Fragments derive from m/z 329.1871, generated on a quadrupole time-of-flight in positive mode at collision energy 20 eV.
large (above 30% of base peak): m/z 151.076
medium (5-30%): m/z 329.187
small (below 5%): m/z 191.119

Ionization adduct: [M+H]+
Chemical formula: C19H24N2O3
Which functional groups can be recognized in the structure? methoxy, urea, benzene ring
What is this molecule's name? 3-[(3,4-dimethoxyphenyl)methyl]-3-methyl-1-(2-phenylethyl)urea
What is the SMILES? COc1ccc(CN(C)C(=O)NCCc2ccccc2)cc1OC
